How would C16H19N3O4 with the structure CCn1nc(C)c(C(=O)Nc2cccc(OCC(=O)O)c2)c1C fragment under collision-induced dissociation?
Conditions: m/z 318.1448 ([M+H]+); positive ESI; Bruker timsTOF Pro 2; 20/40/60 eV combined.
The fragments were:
above 30% of base peak at m/z 123.056, 151.087, 318.145.
5-30% at m/z 97.076, 125.108.
below 5% at m/z 122.048, 124.100, 129.058, 148.040, 260.139.
